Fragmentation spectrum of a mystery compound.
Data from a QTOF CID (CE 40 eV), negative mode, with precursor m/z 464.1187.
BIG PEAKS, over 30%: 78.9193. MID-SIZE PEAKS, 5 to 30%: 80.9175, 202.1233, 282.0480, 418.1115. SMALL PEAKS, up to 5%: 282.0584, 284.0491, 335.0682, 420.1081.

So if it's [M+HCOO]-, the molecule itself is 464.1187 - 44.9982 = 419.1205 Da.
Allowing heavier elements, C20H26BrN3O2 fits at -0.8 ppm (RDBE 9).
Top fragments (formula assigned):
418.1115 C20H25BrN3O2-, loss of formic acid from the adduct (CH2O2)
282.0480 C13H17BrNO-, loss of C8H10N2O3
202.1233 C13H16NO-, loss of C8H11BrN2O3
78.9193 Br-, loss of C21H27N3O4; bromide
Fragments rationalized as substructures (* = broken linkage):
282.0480 *CC(=O)NC(C)(c1ccc(Br)cc1)C(C)C
202.1233 *CC(=O)NC(C)(c1ccc(*)cc1)C(C)C
Annotation: CC(C)C(C)(NC(=O)CCCc1nc(C2CC2)no1)c1ccc(Br)cc1, C20H26BrN3O2
